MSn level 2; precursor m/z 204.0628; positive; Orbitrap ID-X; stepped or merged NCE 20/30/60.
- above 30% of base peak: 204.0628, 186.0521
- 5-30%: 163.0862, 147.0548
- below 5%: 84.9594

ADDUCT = [M+Na]+
FORMULA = C9H11NO3
FRAGMENTS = 186.0521 C9H9NNaO2+
NEUTRAL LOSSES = H2O (water) to 186.0521
SMILES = CC(C)c1ccc(C(=O)O)c(=O)[nH]1
